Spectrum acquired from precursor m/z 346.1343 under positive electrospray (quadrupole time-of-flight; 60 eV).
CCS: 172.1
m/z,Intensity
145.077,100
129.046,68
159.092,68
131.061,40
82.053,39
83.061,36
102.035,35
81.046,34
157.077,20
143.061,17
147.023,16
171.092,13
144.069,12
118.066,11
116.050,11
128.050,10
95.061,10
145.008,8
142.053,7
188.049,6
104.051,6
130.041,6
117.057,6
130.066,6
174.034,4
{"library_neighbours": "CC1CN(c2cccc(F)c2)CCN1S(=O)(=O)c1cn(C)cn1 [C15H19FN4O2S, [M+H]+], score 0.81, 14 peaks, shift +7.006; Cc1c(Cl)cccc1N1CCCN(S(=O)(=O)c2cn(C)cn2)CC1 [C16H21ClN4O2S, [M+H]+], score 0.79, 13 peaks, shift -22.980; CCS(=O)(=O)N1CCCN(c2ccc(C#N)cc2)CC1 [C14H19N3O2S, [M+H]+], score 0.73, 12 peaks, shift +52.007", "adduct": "[M+H]+", "candidate_formulas": "C16H19N5O2S (+3.1 ppm), C14H21FN3O4P (+4.8 ppm), C11H24ClN3O7 (-9.4 ppm); 66 CHNOPSFCl formulas within 10 ppm", "formula": "C16H19N5O2S", "fragments": "159.092 C10H11N2+, 145.077 C9H9N2+, 131.061 C8H7N2+, 129.046 C8H5N2+, 102.035 C7H4N+, 83.061 C4H7N2+, 82.053 C4H6N2+, 81.046 C4H5N2+", "name": "4-{4-[(1-methyl-1H-imidazol-4-yl)sulfonyl]-1,4-diazepan-1-yl}benzonitrile", "smiles": "Cn1cnc(S(=O)(=O)N2CCCN(c3ccc(C#N)cc3)CC2)c1"}
